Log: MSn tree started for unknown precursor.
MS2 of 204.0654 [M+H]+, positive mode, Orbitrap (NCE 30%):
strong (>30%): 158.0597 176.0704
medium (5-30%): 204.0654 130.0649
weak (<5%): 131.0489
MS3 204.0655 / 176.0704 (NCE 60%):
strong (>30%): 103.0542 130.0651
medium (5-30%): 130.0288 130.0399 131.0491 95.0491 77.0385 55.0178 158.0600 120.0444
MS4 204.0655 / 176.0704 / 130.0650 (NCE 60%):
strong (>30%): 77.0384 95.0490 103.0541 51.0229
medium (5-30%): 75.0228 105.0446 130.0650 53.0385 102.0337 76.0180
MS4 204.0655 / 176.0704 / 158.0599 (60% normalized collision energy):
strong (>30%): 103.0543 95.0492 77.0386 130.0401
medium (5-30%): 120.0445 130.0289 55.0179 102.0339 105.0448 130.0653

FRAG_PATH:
C11H10NO3+, minus CO gives C10H10NO2+, minus CH2O2 gives C9H8N+
C11H10NO3+, minus CO gives C10H10NO2+, minus H2O gives C10H8NO+
Question: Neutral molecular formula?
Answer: C11H9NO3
Question: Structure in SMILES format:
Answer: Cc1c(C(=O)O)[nH]c(=O)c2ccccc12
Question: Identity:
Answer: 4-Methyl-1-oxo-1,2-dihydroisoquinoline-3-carboxylic acid
